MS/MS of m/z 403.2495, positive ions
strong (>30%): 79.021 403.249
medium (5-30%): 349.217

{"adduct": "[M+H]+", "formula": "C24H34O5", "fragments": "349.217 C24H29O2+", "class": "Steroids and steroid derivatives / Steroid lactones", "np_class": "Terpenoids > Steroids > Bufadienolides", "smiles": "C12(O)CCC(c3ccc(=O)oc3)C1(C)CCC1C2CCC2CC(O)CCC21CO", "name": "19-Hydroxybufalin", "main_family": "Bufonidae", "instrument": "Orbitrap ID-X", "collision_energy": "NCE 20%"}
